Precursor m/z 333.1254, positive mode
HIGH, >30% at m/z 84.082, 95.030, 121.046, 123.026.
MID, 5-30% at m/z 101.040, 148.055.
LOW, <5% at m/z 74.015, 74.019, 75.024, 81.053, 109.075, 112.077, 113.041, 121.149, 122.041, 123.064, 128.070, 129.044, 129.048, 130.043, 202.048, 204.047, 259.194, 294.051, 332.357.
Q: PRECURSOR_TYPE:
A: [M+H]+
Q: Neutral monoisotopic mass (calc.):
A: 332.1172
Q: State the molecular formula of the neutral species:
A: C17H17FN2O4
Q: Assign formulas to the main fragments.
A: 148.055 C9H7FN+; 112.077 C6H10NO+; 95.030 C6H4F+; 84.082 C5H10N+; 74.015 C6H2+
Q: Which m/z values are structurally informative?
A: 84.082 = tetrahydropyridinium (piperidine type)
Q: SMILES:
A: O=C(O)C1CCCN(C(=O)Cc2coc(-c3ccc(F)cc3)n2)C1
Q: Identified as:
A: (3S)-1-{2-[2-(4-fluorophenyl)-1,3-oxazol-4-yl]acetyl}piperidine-3-carboxylic acid
Q: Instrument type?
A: Bruker timsTOF Pro 2
Q: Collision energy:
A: 60 eV
Q: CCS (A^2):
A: 175.9
